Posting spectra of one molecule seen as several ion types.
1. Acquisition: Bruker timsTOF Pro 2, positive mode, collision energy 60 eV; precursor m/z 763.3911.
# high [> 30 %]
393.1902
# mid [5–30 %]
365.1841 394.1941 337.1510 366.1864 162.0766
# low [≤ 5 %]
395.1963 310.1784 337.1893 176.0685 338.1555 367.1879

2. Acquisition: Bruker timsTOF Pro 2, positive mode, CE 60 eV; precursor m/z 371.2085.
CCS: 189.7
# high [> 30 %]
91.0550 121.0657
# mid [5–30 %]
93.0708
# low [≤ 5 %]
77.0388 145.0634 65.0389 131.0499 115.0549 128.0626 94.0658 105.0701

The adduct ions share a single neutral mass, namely 370.2009 from 763.3911 as [2M+Na]+, 370.2012 from 371.2085 as [M+H]+.
{"formula": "C20H26N4O3", "fragments": "from the [M+H]+ precursor, 121.0657 C8H9O+; 93.0708 C7H9+; 91.0550 C7H7+; 77.0388 C6H5+; 65.0389 C5H5+", "smiles": "C(=O)(NCC1(c2ccccc2OC)CCC1)c1cn(CC2(C)COC2)nn1"}
